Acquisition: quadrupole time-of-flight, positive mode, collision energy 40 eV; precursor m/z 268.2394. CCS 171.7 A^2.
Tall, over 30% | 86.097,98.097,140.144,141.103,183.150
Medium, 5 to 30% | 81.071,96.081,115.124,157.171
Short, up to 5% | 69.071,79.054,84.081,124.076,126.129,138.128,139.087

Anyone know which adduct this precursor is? [M+H]+
Give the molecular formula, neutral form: C15H29N3O
Anyone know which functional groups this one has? tertiary amine; urea; piperidine
What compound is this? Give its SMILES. N(CC1CCCN(C(C)C)C1)C(=O)NC(C)C1CC1
